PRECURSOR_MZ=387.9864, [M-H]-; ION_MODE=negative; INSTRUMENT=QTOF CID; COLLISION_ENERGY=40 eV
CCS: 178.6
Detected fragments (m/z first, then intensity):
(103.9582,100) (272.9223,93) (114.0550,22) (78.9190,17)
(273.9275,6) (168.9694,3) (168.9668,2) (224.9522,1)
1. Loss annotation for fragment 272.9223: C5H9NO2
2. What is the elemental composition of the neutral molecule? C14H16BrNO5S
3. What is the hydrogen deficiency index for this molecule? 7
4. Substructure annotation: carboxylic acid, amide, sulfone, benzene ring, pyrrolidine, aryl bromide
5. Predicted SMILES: C1CCN(C(=O)CS(=O)(=O)Cc2ccc(Br)cc2)C1C(=O)O
